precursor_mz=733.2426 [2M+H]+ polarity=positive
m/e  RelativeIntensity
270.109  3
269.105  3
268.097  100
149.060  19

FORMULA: C18H17F3N2O3
FRAGMENTS: 268.097 C16H14NO3+; 149.060 C9H9O2+
GROUPS: amide, methoxy, benzene ring, trifluoromethyl
SMILES: O=C(Nc1ccccc1C(=O)NCC(F)(F)F)c1ccc(COC)cc1
NAME: 4-(methoxymethyl)-N-{2-[(2,2,2-trifluoroethyl)carbamoyl]phenyl}benzamide
INSTRUMENT: Bruker timsTOF Pro 2
COLLISION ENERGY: 40 eV
CCS: 237.3
